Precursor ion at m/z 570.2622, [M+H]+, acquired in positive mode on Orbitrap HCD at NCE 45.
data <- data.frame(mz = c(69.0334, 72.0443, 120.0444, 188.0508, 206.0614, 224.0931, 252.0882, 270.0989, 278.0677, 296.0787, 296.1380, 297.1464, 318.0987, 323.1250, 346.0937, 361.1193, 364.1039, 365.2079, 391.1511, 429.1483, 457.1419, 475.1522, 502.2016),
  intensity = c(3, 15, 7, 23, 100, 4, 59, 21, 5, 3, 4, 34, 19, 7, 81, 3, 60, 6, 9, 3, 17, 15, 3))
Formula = C31H32FN7O3
Fragments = 297.1464 C15H17N6O+; 206.0614 C11H9FNO2+; 188.0508 C11H7FNO+
Smiles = CN(C)C(=O)c1cc2cnc(Nc3ccc(NC(=O)C4(C(=O)Nc5ccc(F)cc5)CC4)cc3)nc2n1C1CCCC1
Name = CDK9-IN-8
